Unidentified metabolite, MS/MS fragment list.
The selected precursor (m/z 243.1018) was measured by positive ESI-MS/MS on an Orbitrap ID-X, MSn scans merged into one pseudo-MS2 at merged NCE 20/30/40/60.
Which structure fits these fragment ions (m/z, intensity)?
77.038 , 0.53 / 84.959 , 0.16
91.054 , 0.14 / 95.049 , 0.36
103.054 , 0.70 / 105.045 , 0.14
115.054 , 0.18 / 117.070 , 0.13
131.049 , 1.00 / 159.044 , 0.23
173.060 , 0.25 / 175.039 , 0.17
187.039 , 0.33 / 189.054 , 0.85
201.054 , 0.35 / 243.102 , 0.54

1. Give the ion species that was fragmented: [M+H-H2O]+
2. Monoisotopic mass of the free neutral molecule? 260.1049
3. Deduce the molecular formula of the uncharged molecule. C15H16O4
4. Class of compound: Phenylpropanoids and polyketides > Coumarins and derivatives
5. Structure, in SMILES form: COc1ccc2ccc(=O)oc2c1CC1OC1(C)C
6. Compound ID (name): Meranzin
7. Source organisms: Murraya gleniei, Murraya paniculata, Murraya exotica, among others
